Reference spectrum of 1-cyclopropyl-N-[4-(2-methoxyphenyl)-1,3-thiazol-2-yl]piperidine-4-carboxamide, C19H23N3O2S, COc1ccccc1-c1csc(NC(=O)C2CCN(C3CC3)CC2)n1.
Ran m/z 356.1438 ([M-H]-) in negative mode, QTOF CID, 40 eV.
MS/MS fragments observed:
strong (>30%): 164.083 328.114 [C17H18N3O2S-]
medium (5-30%): 192.114 173.018 [C9H5N2S-]
weak (<5%): 147.998 356.141 [C19H22N3O2S-] 300.086
